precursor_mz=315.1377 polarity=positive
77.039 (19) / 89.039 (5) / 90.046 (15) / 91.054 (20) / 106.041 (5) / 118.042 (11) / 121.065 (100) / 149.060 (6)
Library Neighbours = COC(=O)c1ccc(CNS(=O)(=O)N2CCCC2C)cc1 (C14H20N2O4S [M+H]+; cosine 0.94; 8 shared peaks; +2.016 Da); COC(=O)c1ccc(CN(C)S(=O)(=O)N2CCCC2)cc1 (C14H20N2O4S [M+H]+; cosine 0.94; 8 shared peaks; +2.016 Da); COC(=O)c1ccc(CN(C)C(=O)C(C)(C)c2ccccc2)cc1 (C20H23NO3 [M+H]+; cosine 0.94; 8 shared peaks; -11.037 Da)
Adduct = [M+H]+
Neutral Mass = 314.1300
Candidate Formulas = C14H22N2O4S (+1.3 ppm), C12H24FO6P (+3.1 ppm), C17H21F3S (-3.8 ppm), C15H23O5P (+6.7 ppm), C10H24ClN4O3P (+9.5 ppm); 48 CHNOPSFCl formulas within 10 ppm
Formula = C14H22N2O4S
Precursor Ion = C14H23N2O4S+
Name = methyl 4-{[(diethylsulfamoyl)(methyl)amino]methyl}benzoate
Smiles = CCN(CC)S(=O)(=O)N(C)Cc1ccc(C(=O)OC)cc1
Instrument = Bruker timsTOF Pro 2
Collision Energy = 60 eV
Ccs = 164.1
